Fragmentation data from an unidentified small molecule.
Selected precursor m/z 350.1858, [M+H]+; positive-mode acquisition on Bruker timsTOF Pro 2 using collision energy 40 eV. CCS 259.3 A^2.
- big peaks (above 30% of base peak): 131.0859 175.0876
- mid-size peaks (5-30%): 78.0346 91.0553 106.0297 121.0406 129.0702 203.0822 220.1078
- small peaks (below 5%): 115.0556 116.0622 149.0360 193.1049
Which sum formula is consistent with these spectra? C21H23N3O2. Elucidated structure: O=C(NC1CCCc2ccccc21)c1cccc(C(=O)N2CCCC2)n1.
